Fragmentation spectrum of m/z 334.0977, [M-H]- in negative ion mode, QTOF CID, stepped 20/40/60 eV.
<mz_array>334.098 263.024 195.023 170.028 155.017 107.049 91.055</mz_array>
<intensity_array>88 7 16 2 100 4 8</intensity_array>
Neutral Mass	335.1052
Formula	C14H17N5O3S
Smiles	Cc1cccc(S(=O)(=O)Nc2[nH]nnc2C(=O)N2CCCC2)c1
Name	3-methyl-N-[4-(pyrrolidine-1-carbonyl)-1H-1,2,3-triazol-5-yl]benzene-1-sulfonamide
